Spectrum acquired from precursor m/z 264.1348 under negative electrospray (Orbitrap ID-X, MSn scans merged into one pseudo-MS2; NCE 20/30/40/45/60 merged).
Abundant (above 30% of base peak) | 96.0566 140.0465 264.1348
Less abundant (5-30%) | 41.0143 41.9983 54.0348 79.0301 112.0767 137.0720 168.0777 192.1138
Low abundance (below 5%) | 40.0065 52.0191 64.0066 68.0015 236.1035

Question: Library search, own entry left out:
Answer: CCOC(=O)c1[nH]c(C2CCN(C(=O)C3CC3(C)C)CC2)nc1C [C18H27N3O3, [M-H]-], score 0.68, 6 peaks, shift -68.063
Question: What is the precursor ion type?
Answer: [M-H]-
Question: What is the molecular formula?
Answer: C13H19N3O3
Question: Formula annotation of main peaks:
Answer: 168.0777 C7H10N3O2-, 140.0465 C5H6N3O2-, 96.0566 C4H6N3-
Question: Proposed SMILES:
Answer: CCOC(=O)c1[nH]nc(NC(=O)C(C)C2CC2)c1C
